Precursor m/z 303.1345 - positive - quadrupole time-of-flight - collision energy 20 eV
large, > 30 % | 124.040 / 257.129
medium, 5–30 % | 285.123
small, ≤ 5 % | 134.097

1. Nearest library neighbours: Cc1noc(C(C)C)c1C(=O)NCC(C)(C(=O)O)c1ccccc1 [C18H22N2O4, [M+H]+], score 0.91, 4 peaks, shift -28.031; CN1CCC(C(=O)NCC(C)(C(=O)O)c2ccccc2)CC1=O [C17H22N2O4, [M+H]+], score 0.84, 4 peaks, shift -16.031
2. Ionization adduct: [M+H]+
3. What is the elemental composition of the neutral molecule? C16H18N2O4
4. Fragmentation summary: 285.123 C16H17N2O3+; 257.129 C15H17N2O2+; 124.040 C6H6NO2+
5. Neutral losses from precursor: H2O (water) to 285.123, CH2O2 (formic acid (or H2O + CO)) to 257.129
6. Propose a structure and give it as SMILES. C(=O)(NCC(C)(C(=O)O)c1ccccc1)c1c(C)noc1C
